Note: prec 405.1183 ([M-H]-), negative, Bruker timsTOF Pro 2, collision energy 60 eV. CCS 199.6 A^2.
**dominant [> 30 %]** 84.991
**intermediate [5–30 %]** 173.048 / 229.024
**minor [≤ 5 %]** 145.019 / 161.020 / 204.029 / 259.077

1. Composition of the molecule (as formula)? C19H17F3N4O3
2. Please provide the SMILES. CC(C)C(NC(=O)c1ccc(OC(F)(F)F)cc1)c1nc(-c2ccncc2)no1
